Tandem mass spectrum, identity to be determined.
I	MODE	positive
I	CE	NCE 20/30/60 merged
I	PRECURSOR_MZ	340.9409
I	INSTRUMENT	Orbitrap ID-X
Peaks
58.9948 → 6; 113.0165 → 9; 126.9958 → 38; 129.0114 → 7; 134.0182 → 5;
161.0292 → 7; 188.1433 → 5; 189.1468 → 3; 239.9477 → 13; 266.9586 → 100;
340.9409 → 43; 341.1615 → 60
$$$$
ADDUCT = [M+H]+
FORMULA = C12H9BrN2OS2
SMILES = O=C1CSC(c2cccc(Br)c2)N1c1nccs1
